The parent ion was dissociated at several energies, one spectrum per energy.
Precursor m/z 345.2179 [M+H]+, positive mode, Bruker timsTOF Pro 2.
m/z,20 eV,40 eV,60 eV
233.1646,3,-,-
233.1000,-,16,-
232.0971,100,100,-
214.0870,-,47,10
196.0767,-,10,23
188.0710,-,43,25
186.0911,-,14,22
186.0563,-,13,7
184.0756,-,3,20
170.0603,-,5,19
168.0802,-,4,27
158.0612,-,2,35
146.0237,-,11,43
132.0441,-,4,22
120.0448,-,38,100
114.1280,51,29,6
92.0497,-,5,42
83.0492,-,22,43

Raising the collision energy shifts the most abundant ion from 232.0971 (C13H14NO3+) to 120.0448 (C7H6NO+).
Annotate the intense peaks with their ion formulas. 232.0971 C13H14NO3+, 214.0870 C13H12NO2+, 196.0767 C13H10NO+, 188.0710 C11H10NO2+, 186.0911 C12H12NO+, 186.0563 C11H8NO2+, 184.0756 C12H10NO+, 170.0603 C11H8NO+. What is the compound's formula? C20H28N2O3. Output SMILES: CN(C(=O)c1ccccc1NC(=O)C1CCOCC1)C1CCCCC1.
